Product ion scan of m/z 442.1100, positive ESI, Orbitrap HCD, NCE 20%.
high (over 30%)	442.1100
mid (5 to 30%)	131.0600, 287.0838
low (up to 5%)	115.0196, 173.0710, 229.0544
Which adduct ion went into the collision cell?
[M+H]+
Formulas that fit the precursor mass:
C21H20ClN5O2S (+0.2 ppm), C17H25ClFNO7S (+0.7 ppm), C29H16ClN3 (-1.3 ppm), C11H29ClN5O5PS2 (-2.0 ppm); 133 CHNOPSFCl formulas within 5 ppm
Candidate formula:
C21H20ClN5O2S
Which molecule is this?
2-(2-chloro-4,6-dimethylphenoxy)-N-[4-(3-methyl[1,2,4]triazolo[3,4-b][1,3,4]thiadiazol-6-yl)benzyl]acetamide
Give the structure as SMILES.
Cc1cc(C)c(OCC(=O)NCc2ccc(-c3nn4c(C)nnc4s3)cc2)c(Cl)c1
